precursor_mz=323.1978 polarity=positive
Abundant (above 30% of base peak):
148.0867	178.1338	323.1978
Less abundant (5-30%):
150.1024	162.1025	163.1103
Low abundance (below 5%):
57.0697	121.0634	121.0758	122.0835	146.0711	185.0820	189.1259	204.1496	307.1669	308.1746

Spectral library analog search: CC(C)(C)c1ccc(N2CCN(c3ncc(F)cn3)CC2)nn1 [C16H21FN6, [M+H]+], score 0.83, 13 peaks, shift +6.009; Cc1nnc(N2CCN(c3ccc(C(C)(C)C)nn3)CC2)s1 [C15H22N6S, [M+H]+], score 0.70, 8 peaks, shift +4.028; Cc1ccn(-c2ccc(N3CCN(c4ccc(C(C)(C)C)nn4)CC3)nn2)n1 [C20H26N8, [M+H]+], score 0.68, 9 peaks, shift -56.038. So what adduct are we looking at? [M+H]+. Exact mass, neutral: 322.1906. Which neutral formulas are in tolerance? C18H22N6 (-0.2 ppm), C14H27FN2O5 (+0.4 ppm), C15H31FN2S2 (-2.3 ppm); 13 CHNOPSFCl formulas within 5 ppm. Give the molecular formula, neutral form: C18H22N6. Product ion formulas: 178.1338 C10H16N3+, 163.1103 C9H13N3+, 162.1025 C9H12N3+, 150.1024 C8H12N3+, 148.0867 C8H10N3+. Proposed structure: CC(C)(C)c1ccc(N2CCN(c3ccc(C#N)nc3)CC2)nn1. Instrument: Orbitrap ID-X, MSn scans merged into one pseudo-MS2. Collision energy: stepped or merged NCE 20/40/60.
